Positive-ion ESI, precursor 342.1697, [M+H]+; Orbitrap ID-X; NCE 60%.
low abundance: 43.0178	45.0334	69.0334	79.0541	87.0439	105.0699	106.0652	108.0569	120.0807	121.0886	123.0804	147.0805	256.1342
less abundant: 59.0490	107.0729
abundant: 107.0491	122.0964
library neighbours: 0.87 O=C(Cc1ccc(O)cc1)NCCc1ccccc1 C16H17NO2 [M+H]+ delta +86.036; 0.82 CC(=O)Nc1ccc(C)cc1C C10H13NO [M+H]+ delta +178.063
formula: C20H23NO4
class: Benzene and substituted derivatives / Phenoxyacetic acid derivatives
smiles: c1c(C)cc(C)cc1NC(=O)Cc1ccc(OC(C)(C)C(=O)O)cc1
name: Efaproxiral
